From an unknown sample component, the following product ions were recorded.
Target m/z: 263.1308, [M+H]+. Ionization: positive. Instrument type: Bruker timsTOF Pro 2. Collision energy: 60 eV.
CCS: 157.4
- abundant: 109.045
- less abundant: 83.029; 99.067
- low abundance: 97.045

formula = C13H15FN4O
groups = amide; benzene ring; aryl fluoride
smiles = Cn1cnnc1NC(=O)C(C)(C)c1ccc(F)cc1
name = 2-(4-fluorophenyl)-2-methyl-N-(4-methyl-4H-1,2,4-triazol-3-yl)propanamide
